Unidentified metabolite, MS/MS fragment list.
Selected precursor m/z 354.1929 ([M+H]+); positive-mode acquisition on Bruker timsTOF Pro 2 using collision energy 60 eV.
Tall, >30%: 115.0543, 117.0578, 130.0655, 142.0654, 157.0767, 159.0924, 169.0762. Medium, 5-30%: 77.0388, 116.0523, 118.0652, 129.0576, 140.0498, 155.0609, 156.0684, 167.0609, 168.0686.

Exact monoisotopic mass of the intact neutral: 353.1852. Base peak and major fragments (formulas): 169.0762 C11H9N2+; 159.0924 C10H11N2+; 142.0654 C10H8N+. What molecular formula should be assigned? C19H23N5O2. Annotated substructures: lactam, urea, benzene ring, pyrazole. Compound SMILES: CN1CCC(CNC(=O)N2Cc3cnn(-c4ccccc4)c3C2)CC1=O.
